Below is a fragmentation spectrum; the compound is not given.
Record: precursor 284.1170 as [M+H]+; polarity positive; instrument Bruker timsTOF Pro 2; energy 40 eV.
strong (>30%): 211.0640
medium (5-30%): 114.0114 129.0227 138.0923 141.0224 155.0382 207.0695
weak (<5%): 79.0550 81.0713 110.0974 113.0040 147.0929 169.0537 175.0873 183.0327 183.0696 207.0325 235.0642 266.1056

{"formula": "C13H18ClN3O2", "name": "2-[1-(3-chloropyridin-4-yl)-3-hydroxypiperidin-3-yl]-N-methylacetamide", "smiles": "CNC(=O)CC1(O)CCCN(c2ccncc2Cl)C1"}
